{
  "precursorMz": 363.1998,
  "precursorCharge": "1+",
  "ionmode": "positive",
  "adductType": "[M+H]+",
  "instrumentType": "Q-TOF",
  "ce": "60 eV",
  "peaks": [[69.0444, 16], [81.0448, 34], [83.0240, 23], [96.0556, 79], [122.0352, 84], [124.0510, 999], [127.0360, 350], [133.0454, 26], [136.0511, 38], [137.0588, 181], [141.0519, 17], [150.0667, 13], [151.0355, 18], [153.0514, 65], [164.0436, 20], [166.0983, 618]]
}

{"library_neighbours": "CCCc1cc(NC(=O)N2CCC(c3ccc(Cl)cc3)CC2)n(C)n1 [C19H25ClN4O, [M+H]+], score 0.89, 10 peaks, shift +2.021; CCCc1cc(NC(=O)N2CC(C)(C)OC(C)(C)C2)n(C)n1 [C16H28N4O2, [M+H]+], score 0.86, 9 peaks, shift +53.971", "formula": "C19H24F2N4O", "smiles": "CCCc1cc(NC(=O)N2CCCC(c3cc(F)ccc3F)C2)n(C)n1"}
